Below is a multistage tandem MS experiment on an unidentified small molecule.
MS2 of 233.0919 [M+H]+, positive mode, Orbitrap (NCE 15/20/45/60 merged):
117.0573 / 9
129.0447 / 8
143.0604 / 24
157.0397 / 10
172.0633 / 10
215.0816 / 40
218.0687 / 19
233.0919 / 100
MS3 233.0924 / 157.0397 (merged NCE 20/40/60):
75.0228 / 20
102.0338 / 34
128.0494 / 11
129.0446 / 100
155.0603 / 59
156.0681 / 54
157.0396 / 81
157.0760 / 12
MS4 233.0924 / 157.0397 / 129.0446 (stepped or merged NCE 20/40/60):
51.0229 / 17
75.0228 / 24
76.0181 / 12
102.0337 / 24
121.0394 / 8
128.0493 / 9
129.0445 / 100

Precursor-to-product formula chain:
C12H13N2O3+, minus C3H8O2 gives C9H5N2O+, minus CO gives C8H5N2+
Formula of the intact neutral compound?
C12H12N2O3
Inferred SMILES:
COc1ccc(C)cc1-n1ccc(C(=O)O)n1
Compound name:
1-(2-methoxy-5-methylphenyl)-1H-pyrazole-3-carboxylic acid
